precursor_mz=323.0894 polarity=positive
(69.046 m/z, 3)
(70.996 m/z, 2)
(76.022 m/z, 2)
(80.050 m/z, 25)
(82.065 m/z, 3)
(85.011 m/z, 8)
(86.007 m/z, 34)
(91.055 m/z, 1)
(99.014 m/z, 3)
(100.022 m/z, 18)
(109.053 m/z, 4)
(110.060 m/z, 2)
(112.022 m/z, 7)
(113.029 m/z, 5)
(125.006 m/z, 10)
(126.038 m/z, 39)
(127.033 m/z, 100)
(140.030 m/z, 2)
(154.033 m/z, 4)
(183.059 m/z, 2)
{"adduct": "[M+H]+", "neutral_mass": "322.0810", "formula": "C15H18N2O2S2", "fragments": "127.033 C5H7N2S+; 125.006 C6H5OS+; 112.022 C5H6NS+; 100.022 C4H6NS+; 86.007 C3H4NS+", "groups": "amide, thioether, benzene ring, thiazole", "smiles": "CSc1ccc(OC(C)C(=O)NCc2cnc(C)s2)cc1", "instrument": "Bruker timsTOF Pro 2", "collision_energy": "60 eV", "ccs": "166.8"}
